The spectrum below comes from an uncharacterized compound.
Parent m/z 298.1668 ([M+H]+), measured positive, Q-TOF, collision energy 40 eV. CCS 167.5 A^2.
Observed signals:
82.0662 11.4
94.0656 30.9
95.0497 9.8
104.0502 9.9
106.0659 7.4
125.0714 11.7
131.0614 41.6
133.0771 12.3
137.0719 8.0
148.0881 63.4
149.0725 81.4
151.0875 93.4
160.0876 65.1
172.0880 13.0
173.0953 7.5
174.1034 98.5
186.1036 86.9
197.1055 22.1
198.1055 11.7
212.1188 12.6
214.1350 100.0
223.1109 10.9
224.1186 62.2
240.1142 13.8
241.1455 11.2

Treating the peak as [M+H]+ leaves a neutral of 298.1668 - 1.0073 = 297.1595 Da.
Neutral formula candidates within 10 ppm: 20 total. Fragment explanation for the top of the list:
C16H19N5O +1.9 ppm, 98%
C13H20FN5O2 -2.0 ppm, 76%
C14H24N3O2P -3.7 ppm, 64%
C13H23N5OS -9.4 ppm, 63%
C9H24N5O4P +9.9 ppm, 58%
Fragment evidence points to C16H19N5O; deviation +1.9 ppm, 10 rings plus double bonds.
Subformula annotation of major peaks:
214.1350 C13H16N3+, loss of C3H4N2O
186.1036 C11H12N3+, loss of C5H8N2O
174.1034 C10H12N3+, loss of C6H8N2O
160.0876 C9H10N3+, loss of C7H10N2O
151.0875 C8H11N2O+, loss of C8H9N3
149.0725 C8H9N2O+, loss of C8H11N3
148.0881 C8H10N3+, loss of C8H10N2O
Structural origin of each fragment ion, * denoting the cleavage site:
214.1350 *C1CCCN(c2nc(C)cc(C)c2C#N)C1
151.0875 *CCCC(C*)c1nc(C)no1
149.0725 *CCCC(C*)c1nc(C)no1
148.0881 *N(*)c1nc(C)cc(C)c1C#N
Answer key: 4,6-dimethyl-2-[3-(3-methyl-1,2,4-oxadiazol-5-yl)piperidin-1-yl]pyridine-3-carbonitrile (C16H19N5O); SMILES Cc1cc(C)c(C#N)c(N2CCCC(c3nc(C)no3)C2)n1
